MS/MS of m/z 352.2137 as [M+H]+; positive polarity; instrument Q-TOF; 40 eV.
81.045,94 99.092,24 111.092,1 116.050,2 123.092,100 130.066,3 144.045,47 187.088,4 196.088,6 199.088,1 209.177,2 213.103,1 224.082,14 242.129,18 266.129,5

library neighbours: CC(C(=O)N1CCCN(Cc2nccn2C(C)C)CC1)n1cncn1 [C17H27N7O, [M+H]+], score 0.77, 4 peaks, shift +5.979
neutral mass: 351.2059
candidate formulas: C20H25N5O (+1.5 ppm), C20H33NS2 (+2.8 ppm), C16H33NO5S (-4.3 ppm), C15H31FN3O3P (-6.5 ppm); 24 CHNOPSFCl formulas within 10 ppm
formula: C20H25N5O
smiles: CC(C)n1ccnc1CN1CCN(C(=O)c2cc3ccccc3[nH]2)CC1
